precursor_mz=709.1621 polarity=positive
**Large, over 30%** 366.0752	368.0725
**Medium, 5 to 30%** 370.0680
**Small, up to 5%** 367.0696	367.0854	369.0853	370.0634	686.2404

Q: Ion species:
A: [2M+Na]+
Q: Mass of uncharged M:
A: 343.0854
Q: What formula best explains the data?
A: C15H19Cl2N3O2
Q: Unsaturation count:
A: 7
Q: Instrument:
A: Bruker timsTOF Pro 2
Q: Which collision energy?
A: stepped 20/40/60 eV
Q: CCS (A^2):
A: 239.4
